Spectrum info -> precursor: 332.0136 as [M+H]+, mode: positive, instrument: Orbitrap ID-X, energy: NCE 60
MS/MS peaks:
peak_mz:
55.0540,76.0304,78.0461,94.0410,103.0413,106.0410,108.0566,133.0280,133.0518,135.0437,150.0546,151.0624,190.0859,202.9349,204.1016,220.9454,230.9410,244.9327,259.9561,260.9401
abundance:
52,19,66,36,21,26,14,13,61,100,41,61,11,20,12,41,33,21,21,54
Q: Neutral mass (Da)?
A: 331.0069
Q: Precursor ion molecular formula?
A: C12H15INO2+
Q: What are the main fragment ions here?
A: 151.0624 C8H9NO2+, 133.0518 C8H7NO+, 78.0461 C6H6+
Q: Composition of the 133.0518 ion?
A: C8H7NO+
Q: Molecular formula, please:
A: C12H14INO2
Q: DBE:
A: 6
Q: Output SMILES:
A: COc1cccc(C2=NC(C)(C)CO2)c1I
